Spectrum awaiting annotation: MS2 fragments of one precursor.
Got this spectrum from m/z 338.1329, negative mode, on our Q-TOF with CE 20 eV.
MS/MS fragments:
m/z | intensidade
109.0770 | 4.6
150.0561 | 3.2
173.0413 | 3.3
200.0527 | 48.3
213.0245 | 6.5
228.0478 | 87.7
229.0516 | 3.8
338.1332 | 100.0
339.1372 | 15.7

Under [M-H]-, neutral M equals 338.1329 + 1.0073 = 339.1402 Da.
10 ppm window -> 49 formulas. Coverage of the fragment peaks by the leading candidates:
C11H17N9O4 -0.5 ppm, 91%
C16H19F2N3O3 +2.1 ppm, 89%
C12H18FN9S +3.5 ppm, 91%
C19H18FN3O2 +5.5 ppm, 91%
Tied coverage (C16H19F2N3O3 / C11H17N9O4). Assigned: C16H19F2N3O3 | +2.1 ppm | RDBE 8
Assigned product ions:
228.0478 C10H8F2NO3-, loss of C6H10N2
200.0527 C9H8F2NO2-, loss of C7H10N2O
150.0561 C8H8NO2-, loss of C8H10F2N2O
109.0770 C6H9N2-, loss of C10H9F2NO3
The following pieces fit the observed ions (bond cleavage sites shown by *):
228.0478 *C(=O)NCc1ccc(OC(F)F)c(OC)c1
200.0527 *NCc1ccc(OC(F)F)c(OC)c1
150.0561 *NCc1ccc(O*)c(OC)c1
109.0770 *N1CCC(C#N)CC1
The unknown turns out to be 4-cyano-N-{[4-(difluoromethoxy)-3-methoxyphenyl]methyl}piperidine-1-carboxamide; its formula is C16H19F2N3O3 and its SMILES is c1c(CNC(=O)N2CCC(C#N)CC2)ccc(OC(F)F)c1OC.
